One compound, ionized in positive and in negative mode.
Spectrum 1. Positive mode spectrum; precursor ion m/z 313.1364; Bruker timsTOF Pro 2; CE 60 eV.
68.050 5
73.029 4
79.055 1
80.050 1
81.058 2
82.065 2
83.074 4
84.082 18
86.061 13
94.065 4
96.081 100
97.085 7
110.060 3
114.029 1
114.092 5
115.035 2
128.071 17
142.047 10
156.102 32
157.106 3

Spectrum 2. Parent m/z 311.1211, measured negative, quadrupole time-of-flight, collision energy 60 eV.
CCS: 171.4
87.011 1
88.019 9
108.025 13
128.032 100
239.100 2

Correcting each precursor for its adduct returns 312.1291 from 313.1364 as [M+H]+, 312.1284 from 311.1211 as [M-H]-.
{"formula": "C15H18F2N2O3", "fragments": "from the [M+H]+ precursor, 156.102 C8H14NO2+; 128.071 C6H10NO2+; 96.081 C6H10N+; 86.061 C4H8NO+; 84.082 C5H10N+", "smiles": "O=C(O)CCN1CCCCC1C(=O)Nc1cc(F)cc(F)c1"}
